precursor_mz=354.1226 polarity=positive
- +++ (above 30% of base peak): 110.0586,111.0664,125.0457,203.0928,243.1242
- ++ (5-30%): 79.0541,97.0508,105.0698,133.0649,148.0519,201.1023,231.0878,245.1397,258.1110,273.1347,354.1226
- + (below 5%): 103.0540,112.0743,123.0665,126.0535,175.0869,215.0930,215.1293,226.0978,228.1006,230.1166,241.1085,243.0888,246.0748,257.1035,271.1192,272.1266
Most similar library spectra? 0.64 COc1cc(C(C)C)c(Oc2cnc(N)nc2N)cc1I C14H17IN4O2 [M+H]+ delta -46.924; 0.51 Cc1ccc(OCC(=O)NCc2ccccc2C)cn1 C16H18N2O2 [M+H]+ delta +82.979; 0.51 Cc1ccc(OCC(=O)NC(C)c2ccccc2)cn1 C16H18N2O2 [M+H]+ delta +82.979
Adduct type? [M+H]+
Candidate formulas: C14H19N5O4S (-1.3 ppm), C14H25ClNO5P (-1.6 ppm), C13H17FN7O2P (-3.4 ppm), C18H11N9 (+4.5 ppm), C10H12F5N9 (+4.9 ppm); 41 CHNOPSFCl formulas within 5 ppm
What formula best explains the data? C14H19N5O4S
Write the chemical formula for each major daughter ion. 273.1347 C14H17N4O2+, 245.1397 C13H17N4O+, 243.1242 C13H15N4O+, 231.0878 C11H11N4O2+, 203.0928 C10H11N4O+, 125.0457 C4H5N4O+, 111.0664 C4H7N4+, 110.0586 C4H6N4+
Proposed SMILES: c1(Oc2cnc(N)nc2N)cc(S(N)(=O)=O)c(OC)cc1C(C)C
Name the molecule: Gefapixant
MS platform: Orbitrap ID-X
Energy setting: 45% (normalized)
